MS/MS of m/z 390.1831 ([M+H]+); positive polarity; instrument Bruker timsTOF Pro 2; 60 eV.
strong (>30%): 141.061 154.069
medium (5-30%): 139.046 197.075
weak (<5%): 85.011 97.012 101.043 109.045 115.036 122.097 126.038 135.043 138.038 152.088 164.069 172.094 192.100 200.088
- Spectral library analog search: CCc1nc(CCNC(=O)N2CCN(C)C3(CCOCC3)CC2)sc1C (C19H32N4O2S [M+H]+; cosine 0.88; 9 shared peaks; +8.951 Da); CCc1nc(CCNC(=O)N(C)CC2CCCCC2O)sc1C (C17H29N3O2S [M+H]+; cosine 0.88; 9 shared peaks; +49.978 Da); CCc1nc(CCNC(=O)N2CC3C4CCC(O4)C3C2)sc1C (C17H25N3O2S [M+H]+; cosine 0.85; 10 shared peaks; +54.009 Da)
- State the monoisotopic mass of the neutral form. 389.1749
- Elemental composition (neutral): C18H26F3N3OS
- Which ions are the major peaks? 197.075 C9H13N2OS+, 154.069 C8H12NS+, 141.061 C4H8F3N2+
- Structure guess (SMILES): CCc1nc(CCNC(=O)N2CCC(C(F)(F)F)C3(CCC3)C2)sc1C
